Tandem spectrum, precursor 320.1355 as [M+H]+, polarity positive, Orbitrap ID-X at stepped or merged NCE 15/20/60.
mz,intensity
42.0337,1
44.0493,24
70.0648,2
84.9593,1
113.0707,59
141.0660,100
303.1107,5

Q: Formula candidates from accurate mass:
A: C14H17N5O4 (+0.5 ppm), C14H23ClFN3S (-0.9 ppm), C9H18ClN9O2 (+3.2 ppm), C16H24Cl2FN (+3.9 ppm), C12H22N3O5P (-4.6 ppm); 23 CHNOPSFCl formulas within 5 ppm
Q: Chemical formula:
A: C14H17N5O4
Q: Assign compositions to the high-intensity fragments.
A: 141.0660 C6H9N2O2+; 113.0707 C5H9N2O+; 44.0493 C2H6N+
Q: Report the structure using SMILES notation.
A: NC(=O)NC(=O)c1cccc(NC(=O)CN2CCCNC2=O)c1
